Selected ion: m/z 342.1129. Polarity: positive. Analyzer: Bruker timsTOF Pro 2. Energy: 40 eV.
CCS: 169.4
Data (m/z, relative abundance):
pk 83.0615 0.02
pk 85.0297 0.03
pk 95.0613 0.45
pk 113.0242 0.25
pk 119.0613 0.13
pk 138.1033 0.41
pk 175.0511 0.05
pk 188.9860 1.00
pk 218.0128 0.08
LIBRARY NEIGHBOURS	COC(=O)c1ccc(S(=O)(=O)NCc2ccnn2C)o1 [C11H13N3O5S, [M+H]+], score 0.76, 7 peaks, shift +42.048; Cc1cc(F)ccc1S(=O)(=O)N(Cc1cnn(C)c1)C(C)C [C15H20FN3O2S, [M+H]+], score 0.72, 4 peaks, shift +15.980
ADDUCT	[M+H]+
FORMULA	C14H19N3O5S
FRAGMENTS	188.9860 C6H5O5S+; 138.1033 C7H12N3+; 119.0613 C7H7N2+; 113.0242 C5H5O3+; 95.0613 C5H7N2+
GROUPS	ester; methoxy; sulfonamide; furan; pyrazole
NAME	methyl 5-{[(1-methyl-1H-pyrazol-4-yl)methyl](propan-2-yl)sulfamoyl}furan-2-carboxylate
SMILES	COC(=O)c1ccc(S(=O)(=O)N(Cc2cnn(C)c2)C(C)C)o1
